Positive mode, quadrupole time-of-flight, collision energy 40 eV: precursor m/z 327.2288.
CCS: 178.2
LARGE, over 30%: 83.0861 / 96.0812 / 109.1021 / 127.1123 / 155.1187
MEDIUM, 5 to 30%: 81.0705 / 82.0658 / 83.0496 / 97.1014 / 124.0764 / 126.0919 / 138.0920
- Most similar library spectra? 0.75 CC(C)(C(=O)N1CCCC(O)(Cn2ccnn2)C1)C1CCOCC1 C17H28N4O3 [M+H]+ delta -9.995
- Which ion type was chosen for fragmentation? [M+H]+
- Neutral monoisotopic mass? 326.2206
- What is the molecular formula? C17H30N2O4
- Peak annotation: 127.1123 C8H15O+; 109.1021 C8H13+; 96.0812 C6H10N+
- Detected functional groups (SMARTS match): amide, alcohol, piperidine
- Connectivity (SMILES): CNC(=O)CC1(O)CCCN(C(=O)C(C)(C)C2CCOCC2)C1
